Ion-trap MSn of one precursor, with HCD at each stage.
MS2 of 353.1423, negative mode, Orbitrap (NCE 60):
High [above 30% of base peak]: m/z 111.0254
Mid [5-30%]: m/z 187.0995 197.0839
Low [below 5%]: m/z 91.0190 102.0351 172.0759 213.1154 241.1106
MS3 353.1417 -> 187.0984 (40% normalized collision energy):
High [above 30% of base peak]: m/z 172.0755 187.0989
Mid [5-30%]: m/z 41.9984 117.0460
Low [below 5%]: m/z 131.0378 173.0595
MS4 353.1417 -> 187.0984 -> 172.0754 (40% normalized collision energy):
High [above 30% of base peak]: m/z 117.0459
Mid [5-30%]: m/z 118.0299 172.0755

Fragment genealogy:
C19H18FN4O2- -(C9H7FO2)-> C10H11N4- -(CH3)-> C9H8N4-
Which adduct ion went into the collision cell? [M-H]-
Give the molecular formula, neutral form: C19H19FN4O2
Exam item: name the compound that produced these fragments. N-[2-(3-ethyl-1H-1,2,4-triazol-5-yl)phenyl]-2-(2-fluorophenoxy)propanamide
Can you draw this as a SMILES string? CCc1nc(-c2ccccc2NC(=O)C(C)Oc2ccccc2F)n[nH]1
